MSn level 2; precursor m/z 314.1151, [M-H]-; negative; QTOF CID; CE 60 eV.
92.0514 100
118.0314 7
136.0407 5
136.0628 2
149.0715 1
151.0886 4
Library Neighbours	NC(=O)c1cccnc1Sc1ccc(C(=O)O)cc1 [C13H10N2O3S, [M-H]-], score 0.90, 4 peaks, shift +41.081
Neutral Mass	315.1219
Candidate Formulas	C16H17N3O4 (+1.5 ppm), C13H18FN3O5 (-2.1 ppm), C11H26ClN3OS2 (+5.7 ppm), C9H22FN5O2S2 (+7.9 ppm); 42 CHNOPSFCl formulas within 10 ppm
Formula	C16H17N3O4
Fragments	151.0886 C8H11N2O-, 136.0407 C7H6NO2-, 118.0314 C7H4NO-, 92.0514 C6H6N-
Smiles	CCc1n[nH]c(=O)c(C(=O)Nc2ccc(C(=O)O)cc2)c1CC
